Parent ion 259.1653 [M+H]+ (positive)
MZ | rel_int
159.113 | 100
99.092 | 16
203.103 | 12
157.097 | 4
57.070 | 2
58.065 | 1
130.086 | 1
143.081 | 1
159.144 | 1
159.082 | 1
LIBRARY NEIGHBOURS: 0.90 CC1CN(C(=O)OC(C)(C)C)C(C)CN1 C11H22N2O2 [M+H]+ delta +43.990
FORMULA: C12H22N2O4
FRAGMENTS: 203.103 C8H15N2O4+; 159.113 C7H15N2O2+; 157.097 C7H13N2O2+; 99.092 C5H11N2+
NEUTRAL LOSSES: C4H8 (butene) to 203.103; C5H8O2 (a Boc group, as isobutene + CO2) to 159.113
RDBE: 3
SMILES: COC(=O)C1CN(C(=O)OC(C)(C)C)C(C)CN1
INSTRUMENT: Orbitrap ID-X
COLLISION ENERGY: NCE 20
